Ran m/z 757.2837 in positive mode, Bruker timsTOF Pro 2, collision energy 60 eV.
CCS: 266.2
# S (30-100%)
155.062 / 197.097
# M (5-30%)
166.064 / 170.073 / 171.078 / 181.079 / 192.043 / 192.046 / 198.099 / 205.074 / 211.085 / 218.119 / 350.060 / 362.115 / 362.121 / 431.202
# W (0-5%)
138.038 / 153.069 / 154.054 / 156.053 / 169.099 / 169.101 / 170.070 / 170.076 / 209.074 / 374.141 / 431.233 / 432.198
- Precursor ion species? [2M+H]+
- Predicted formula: C22H19FN2O3
- Enter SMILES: CC(Oc1ccc(-c2ccccc2)cc1)C(=O)Nc1ccc(F)c(C(N)=O)c1
